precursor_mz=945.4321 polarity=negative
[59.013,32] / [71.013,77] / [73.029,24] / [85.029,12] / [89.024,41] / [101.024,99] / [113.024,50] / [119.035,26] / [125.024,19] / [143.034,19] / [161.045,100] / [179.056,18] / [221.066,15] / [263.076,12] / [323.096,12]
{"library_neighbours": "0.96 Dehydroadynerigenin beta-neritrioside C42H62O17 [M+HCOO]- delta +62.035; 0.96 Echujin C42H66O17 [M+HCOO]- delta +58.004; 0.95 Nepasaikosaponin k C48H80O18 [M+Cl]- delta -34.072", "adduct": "[M+HCOO]-", "neutral_mass": "900.4355", "formula": "C44H68O19", "class": "Lipids and lipid-like molecules > Steroids and steroid derivatives > Steroid lactones", "smiles": "COC1CC(OC2CCC3(C)C(CCC4C3CCC3(C)C(C5=CC(=O)OC5)C(OC(C)=O)CC43O)C2)OC(C)C1OC1OC(COC2OC(CO)C(O)C(O)C2O)C(O)C(O)C1O", "name": "challenge-055", "main_genus": "Nerium", "instrument": "Orbitrap ID-X", "collision_energy": "NCE 30"}
